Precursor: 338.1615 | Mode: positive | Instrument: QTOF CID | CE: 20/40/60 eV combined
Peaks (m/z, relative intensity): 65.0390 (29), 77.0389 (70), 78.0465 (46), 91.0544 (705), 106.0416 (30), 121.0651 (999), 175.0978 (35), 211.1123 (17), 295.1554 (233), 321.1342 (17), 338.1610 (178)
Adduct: [M+H]+
Formula: C18H19N5O2
Smiles: COc1cccc(CNC(=O)Nc2ncn(Cc3ccccc3)n2)c1
